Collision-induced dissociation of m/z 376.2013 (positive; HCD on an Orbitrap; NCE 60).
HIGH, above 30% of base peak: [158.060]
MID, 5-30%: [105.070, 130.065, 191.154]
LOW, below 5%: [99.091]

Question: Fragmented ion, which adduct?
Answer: [M+H]+
Question: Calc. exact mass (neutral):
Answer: 375.1947
Question: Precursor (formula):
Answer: C23H26N3O2+
Question: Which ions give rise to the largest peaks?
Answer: 191.154 C12H19N2+, 158.060 C10H8NO+, 130.065 C9H8N+, 105.070 C8H9+
Question: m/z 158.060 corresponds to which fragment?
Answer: C10H8NO+
Question: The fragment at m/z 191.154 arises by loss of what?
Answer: C11H7NO2
Question: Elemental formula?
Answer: C23H25N3O2
Question: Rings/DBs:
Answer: 13
Question: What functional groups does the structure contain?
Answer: amide, tertiary amine, benzene ring, pyridine, piperazine
Question: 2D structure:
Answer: c1cccc(CCN2CCN(C(=O)Cc3cc4ccccc4[nH]c3=O)CC2)c1
